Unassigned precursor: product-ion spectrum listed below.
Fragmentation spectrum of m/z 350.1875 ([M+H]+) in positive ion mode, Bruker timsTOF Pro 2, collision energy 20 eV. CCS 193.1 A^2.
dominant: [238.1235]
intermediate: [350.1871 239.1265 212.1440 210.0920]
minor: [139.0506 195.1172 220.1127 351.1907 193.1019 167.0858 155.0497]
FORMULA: C21H23N3O2
SMILES: Cc1cc(CNC(=O)N2CCC(c3cccc4ccccc34)CC2)no1
